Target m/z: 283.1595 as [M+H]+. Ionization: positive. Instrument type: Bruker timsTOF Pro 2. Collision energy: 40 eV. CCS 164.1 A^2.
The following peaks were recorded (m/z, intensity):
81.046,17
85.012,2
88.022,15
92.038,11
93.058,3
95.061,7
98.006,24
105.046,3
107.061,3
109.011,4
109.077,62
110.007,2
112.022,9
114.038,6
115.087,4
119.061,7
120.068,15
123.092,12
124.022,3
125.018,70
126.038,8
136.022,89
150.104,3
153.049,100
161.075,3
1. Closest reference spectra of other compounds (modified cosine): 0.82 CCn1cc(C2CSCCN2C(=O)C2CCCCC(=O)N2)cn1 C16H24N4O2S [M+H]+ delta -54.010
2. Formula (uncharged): C13H22N4OS
3. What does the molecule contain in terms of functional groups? amide; tertiary amine; thioether; pyrazole
4. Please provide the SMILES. CN(C)C(=O)CN1CCSCC1c1cnn(CC)c1
